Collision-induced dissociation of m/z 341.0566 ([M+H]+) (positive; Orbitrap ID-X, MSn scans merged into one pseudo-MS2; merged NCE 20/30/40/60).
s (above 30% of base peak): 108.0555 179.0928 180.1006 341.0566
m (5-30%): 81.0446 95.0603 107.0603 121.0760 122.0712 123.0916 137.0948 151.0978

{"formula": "C14H14Cl2N4O2", "smiles": "N(N=Cc1ccnn1C)C(=O)C(C)Oc1cc(Cl)ccc1Cl"}
